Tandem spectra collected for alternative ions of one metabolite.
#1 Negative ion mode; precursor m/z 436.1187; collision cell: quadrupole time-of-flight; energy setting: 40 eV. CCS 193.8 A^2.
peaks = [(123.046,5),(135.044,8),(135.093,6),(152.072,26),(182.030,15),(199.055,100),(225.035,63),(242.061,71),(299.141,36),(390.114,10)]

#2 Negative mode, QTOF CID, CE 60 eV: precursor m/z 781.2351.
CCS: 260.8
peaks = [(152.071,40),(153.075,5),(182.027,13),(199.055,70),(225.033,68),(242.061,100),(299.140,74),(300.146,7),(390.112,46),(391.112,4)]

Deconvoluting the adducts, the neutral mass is 391.1205 from 436.1187 as [M+HCOO]-, 391.1212 from 781.2351 as [2M-H]-.
What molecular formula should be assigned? C18H21N3O5S
Annotate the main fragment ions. from the [2M-H]- precursor, 299.140 C17H19N2O3-, 242.061 C9H12N3O3S-, 225.033 C9H9N2O3S-, 182.027 C8H8NO2S-, 152.071 C8H10NO2-
Predicted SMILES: CC(NC(=O)NCCc1ccc2c(c1)OCO2)c1cccc(S(N)(=O)=O)c1
